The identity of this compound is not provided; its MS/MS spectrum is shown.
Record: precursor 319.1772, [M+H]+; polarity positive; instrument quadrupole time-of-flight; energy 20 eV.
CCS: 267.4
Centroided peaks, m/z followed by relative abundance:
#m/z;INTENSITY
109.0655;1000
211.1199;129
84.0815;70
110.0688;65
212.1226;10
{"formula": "C16H22N4O3", "smiles": "CCc1ccc(CN2CCC(n3cc(C(=O)OC)nn3)CC2)o1"}
